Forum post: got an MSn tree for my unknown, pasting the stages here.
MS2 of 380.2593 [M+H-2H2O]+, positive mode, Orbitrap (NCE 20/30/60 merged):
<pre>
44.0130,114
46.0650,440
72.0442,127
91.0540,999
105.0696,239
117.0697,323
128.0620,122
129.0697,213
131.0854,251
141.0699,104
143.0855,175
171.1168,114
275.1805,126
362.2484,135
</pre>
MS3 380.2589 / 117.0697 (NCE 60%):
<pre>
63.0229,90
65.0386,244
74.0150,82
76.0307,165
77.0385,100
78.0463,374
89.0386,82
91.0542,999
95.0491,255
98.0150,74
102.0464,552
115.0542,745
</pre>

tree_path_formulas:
C25H34NO2+, minus C16H25NO2 gives C9H9+
Formula	C25H37NO4
Class	Lipids and lipid-like molecules > Fatty Acyls > Eicosanoids
Smiles	CCNC(=O)CCCC=CCC1C(O)CC(O)C1C=CC(O)CCc1ccccc1
Name	Bimatoprost
